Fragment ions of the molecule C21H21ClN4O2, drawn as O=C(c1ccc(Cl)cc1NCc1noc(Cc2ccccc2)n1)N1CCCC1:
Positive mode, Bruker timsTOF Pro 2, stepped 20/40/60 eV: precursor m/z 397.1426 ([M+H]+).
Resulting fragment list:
72.082 <3%>
84.082 <8%>
91.055 <24%>
98.060 <3%>
102.034 <5%>
111.000 <9%>
138.011 <6%>
138.995 <5%>
163.006 <3%>
166.006 <100%>
168.022 <21%>
180.033 <9%>
208.028 <9%>
237.079 <47%>
326.070 <23%>
397.143 <13%>
Ion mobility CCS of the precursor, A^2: 186.6
